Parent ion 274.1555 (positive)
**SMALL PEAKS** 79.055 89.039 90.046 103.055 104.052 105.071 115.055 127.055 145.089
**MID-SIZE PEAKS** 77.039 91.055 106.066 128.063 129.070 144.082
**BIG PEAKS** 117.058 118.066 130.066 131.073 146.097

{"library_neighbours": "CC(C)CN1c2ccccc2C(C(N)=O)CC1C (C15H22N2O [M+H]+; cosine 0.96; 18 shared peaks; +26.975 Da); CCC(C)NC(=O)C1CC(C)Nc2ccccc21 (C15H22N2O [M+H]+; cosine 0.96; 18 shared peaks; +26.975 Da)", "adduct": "[M+H]+", "candidate_formulas": "C15H19N3O2 (+1.8 ppm), C12H20FN3O3 (-2.4 ppm), C13H24NO3P (-4.2 ppm); 12 CHNOPSFCl formulas within 10 ppm", "formula": "C15H19N3O2", "fragments": "146.097 C10H12N+; 131.073 C9H9N+; 130.066 C9H8N+; 118.066 C8H8N+; 117.058 C8H7N+", "diagnostic_ions": "91.055 = benzyl/tropylium, 77.039 = phenyl", "smiles": "CC1CN(CC(=O)N2CCNC(=O)C2)c2ccccc21", "instrument": "Bruker timsTOF Pro 2", "collision_energy": "60 eV", "ccs": "166.7"}
